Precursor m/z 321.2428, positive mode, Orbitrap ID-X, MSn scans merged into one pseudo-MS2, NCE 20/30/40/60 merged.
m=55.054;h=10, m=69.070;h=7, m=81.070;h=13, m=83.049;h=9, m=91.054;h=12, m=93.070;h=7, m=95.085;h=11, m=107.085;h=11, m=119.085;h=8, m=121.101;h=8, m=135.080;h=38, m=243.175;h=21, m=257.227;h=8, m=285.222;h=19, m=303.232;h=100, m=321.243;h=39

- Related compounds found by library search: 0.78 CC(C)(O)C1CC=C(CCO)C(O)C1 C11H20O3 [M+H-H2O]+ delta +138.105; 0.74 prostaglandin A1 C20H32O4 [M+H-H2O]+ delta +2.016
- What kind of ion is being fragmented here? [M+H]+
- Elemental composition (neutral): C20H32O3
- Chemotaxonomic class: Lipids and lipid-like molecules > Prenol lipids > Diterpenoids
- Which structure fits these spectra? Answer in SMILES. C(CC(C)CC(=O)O)C1(C)C(C)CCC2(C)C(C)=CC(=O)CC21
- State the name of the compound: DITERPENE DERIV 329
- What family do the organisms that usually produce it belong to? Asteraceae
